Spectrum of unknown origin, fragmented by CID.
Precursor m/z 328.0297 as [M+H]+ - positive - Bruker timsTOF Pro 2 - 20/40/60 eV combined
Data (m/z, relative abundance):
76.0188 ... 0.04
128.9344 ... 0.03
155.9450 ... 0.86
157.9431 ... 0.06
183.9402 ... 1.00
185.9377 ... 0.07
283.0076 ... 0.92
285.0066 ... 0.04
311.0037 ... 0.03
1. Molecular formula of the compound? C12H14BrN3O3
2. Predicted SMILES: COC1CC(C(N)=O)N(C(=O)c2cncc(Br)c2)C1
